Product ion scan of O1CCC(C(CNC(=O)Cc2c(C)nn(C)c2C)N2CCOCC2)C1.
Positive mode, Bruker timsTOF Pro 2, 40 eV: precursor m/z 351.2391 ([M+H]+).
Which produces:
- > 30 %: 123.0921 [C7H11N2+]
- 5–30 %: 97.0651 [C6H9O+] 100.0759 [C5H10NO+] 151.0872 [C8H11N2O+] 234.1602 [C13H20N3O+] 264.1714 [C14H22N3O2+]
- ≤ 5 %: 96.0811 [C6H10N+] 114.0918 [C6H12NO+]
CCS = 187.0
